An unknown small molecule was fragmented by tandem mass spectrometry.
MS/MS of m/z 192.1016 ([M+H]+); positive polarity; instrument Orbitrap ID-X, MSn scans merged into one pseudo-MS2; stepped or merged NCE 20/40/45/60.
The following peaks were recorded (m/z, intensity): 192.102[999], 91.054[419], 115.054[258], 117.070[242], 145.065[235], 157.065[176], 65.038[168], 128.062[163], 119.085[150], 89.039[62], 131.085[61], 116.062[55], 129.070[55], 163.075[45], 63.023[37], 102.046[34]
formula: C11H13NO2
smiles: O=C(O)c1ccc2c(c1)CCNCC2
